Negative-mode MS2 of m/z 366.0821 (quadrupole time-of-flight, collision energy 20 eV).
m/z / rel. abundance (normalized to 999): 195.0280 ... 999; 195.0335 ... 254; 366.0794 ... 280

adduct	[M-H]-
formula	C17H18FNO5S
name	methyl 3-[4-fluoro-3-(methoxymethyl)-1-benzothiophene-2-amido]oxolane-3-carboxylate
smiles	c12cccc(F)c1c(COC)c(C(=O)NC1(C(=O)OC)CCOC1)s2
